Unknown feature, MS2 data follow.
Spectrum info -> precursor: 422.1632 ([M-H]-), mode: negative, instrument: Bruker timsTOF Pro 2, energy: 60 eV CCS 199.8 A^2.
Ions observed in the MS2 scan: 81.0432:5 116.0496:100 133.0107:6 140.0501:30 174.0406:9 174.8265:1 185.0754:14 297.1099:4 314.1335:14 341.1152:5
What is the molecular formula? C22H25N5O2S. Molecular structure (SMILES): Cn1cc(C(=O)NCC2CCN(C(=O)c3cnc(Cc4ccccc4)s3)CC2)cn1. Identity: N-{[1-(2-benzyl-1,3-thiazole-5-carbonyl)piperidin-4-yl]methyl}-1-methyl-1H-pyrazole-4-carboxamide.
